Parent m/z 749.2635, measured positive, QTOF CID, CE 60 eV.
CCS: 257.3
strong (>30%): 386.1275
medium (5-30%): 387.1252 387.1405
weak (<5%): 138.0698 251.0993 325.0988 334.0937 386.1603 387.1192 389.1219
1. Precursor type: [2M+Na]+
2. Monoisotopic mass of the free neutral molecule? 363.1365
3. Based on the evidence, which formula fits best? C16H21N5O3S
4. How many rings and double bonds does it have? 9
5. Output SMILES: CC(Cn1cncn1)C(=O)N1CCN(S(=O)(=O)c2ccccc2)CC1
